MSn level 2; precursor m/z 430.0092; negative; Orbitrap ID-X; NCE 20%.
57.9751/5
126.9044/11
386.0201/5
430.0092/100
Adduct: [M-H]-
Formula: C15H18IN3O2S
Precursor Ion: C15H17IN3O2S-
Fragments: 386.0201 C14H17IN3S-, 126.9044 I-, 57.9751 CNS-
Diagnostic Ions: 126.9044 = iodide
Smiles: CCC1C(=O)NCCN1C(=S)NC(=O)c1ccc(C)c(I)c1
